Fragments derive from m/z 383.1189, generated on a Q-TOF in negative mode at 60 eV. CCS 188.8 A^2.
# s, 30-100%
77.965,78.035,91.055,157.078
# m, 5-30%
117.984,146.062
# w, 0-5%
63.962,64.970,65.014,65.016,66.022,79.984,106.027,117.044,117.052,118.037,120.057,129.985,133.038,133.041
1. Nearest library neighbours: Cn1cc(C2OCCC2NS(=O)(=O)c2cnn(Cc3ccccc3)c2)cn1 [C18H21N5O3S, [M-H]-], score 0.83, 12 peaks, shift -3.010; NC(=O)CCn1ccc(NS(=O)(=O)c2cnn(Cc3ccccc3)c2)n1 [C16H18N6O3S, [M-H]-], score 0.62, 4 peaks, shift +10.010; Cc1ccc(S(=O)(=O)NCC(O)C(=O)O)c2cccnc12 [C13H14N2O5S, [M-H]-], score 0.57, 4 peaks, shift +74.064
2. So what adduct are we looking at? [M-H]-
3. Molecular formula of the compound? C19H20N4O3S
4. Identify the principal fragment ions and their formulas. 157.078 C10H9N2-; 146.062 C9H8NO-; 91.055 C7H7-; 78.035 C5H4N-; 77.965 NO2S-; 65.014 C3HN2-; 63.962 O2S-
5. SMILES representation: O=S(=O)(NC1CCOC1c1cccnc1)c1cnn(Cc2ccccc2)c1
